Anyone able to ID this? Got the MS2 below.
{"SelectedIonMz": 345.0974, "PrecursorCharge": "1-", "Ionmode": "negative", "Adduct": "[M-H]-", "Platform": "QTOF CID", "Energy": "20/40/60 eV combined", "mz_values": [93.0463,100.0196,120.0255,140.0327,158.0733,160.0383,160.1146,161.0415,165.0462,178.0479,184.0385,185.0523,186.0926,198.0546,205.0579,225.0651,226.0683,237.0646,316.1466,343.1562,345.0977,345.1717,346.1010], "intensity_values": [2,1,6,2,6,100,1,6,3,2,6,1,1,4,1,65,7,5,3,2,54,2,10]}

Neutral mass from [M-H]-: 345.0974 + 1.0073 = 346.1047 Da.
Neutral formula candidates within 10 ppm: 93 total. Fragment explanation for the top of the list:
C12H11FN10O2 -1.1 ppm, 93%
C17H13F3N4O +1.5 ppm, 93%
C11H15FN6O6 +2.8 ppm, 92%
C11H18N6O5S -3.6 ppm, 92%
Fragment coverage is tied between C17H13F3N4O and C12H11FN10O2; the assignment is C17H13F3N4O (+1.5 ppm, RDBE 12).
Given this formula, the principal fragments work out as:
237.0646 C12H8F3N2-, loss of C5H4N2O
225.0651 C11H8F3N2-, loss of C6H4N2O
165.0462 C11H5N2-, loss of C6H7F3N2O
Pieces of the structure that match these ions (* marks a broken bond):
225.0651 *c1cnn(-c2cccc(C(F)(F)F)c2)c1C
Assigned: 5-methyl-N-(pyridin-3-yl)-1-[3-(trifluoromethyl)phenyl]-1H-pyrazole-4-carboxamide / C17H13F3N4O / c1ccc(NC(=O)c2cnn(-c3cccc(C(F)(F)F)c3)c2C)cn1
